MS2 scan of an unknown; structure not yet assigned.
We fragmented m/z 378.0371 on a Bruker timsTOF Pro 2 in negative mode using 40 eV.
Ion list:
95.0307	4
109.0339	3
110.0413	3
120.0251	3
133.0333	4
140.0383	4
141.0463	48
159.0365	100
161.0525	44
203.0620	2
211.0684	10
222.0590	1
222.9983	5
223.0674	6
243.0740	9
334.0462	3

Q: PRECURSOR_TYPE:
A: [M-H]-
Q: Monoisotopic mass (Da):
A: 379.0438
Q: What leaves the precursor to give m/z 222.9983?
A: C7H6FNO2
Q: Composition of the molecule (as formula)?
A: C16H11F2N3O4S
Q: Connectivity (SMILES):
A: c1(S(=O)(=O)Nc2ccc(F)cc2C(=O)O)cnn(-c2ccccc2F)c1
